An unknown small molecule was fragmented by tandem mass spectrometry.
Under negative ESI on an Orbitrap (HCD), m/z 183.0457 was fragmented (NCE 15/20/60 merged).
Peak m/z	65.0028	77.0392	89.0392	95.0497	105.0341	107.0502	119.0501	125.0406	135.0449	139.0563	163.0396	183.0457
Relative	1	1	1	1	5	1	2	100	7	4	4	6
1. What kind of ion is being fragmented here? [M-H]-
2. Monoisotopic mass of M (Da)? 184.0536
3. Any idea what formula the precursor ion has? C9H8FO3-
4. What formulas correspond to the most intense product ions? 163.0396 C9H7O3-; 139.0563 C8H8FO-; 135.0449 C8H7O2-; 125.0406 C7H6FO-; 105.0341 C7H5O-
5. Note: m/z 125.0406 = C7H6FO-
6. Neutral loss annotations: FH (hydrogen fluoride) to 163.0396; CO2 (carbon dioxide) to 139.0563
7. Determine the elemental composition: C9H9FO3
8. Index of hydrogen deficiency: 5
9. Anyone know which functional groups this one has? carboxylic acid, benzene ring, aryl fluoride
10. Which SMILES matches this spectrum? Cc1ccc(F)c(OCC(=O)O)c1
